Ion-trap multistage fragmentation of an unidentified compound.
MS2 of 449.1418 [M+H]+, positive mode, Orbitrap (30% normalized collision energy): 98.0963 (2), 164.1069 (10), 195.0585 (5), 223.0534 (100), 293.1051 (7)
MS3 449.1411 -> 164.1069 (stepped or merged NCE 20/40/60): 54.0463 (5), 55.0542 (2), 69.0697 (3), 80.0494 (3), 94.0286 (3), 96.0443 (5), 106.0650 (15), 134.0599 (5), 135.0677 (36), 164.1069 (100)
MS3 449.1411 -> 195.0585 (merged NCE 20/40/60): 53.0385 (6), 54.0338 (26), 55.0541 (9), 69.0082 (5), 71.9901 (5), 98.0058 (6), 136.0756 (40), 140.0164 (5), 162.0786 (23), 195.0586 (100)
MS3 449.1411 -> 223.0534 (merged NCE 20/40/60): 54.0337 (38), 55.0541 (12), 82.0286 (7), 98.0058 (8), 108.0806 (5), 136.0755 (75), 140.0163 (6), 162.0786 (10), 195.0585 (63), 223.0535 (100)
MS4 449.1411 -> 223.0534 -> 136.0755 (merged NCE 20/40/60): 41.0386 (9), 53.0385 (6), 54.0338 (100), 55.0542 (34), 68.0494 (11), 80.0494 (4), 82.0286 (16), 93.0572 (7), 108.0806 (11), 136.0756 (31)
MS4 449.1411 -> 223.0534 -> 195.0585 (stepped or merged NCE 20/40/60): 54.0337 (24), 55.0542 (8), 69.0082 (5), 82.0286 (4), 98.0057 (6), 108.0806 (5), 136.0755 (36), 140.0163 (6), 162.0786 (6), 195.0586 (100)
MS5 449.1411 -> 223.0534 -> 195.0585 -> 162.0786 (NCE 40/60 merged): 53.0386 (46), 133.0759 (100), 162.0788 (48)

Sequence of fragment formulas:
C21H26ClN4O3S+ -(C11H12ClN3O2S)-> C10H14NO+
C21H26ClN4O3S+ -(C12H15ClN2O2)-> C9H11N2OS+
C21H26ClN4O3S+ -(C11H15ClN2O)-> C10H11N2O2S+ -(C2HNOS)-> C8H10NO+
C21H26ClN4O3S+ -(C11H15ClN2O)-> C10H11N2O2S+ -(CO)-> C9H11N2OS+ -(HS)-> C9H10N2O+
FORMULA: C21H25ClN4O3S
SMILES: Cc1nc2n(c(=O)c1C)C(CC(=O)N1CCC(COc3ccncc3Cl)CC1)CS2
